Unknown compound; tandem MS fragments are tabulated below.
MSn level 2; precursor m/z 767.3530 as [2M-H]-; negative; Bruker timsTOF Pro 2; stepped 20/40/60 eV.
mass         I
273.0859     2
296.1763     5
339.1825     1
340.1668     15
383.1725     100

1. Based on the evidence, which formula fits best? C20H24N4O4
2. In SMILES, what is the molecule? C(CC)c1cc(C(=O)Nc2ccc(C(=O)N3CCC(C(=O)O)CC3)cc2)[nH]n1
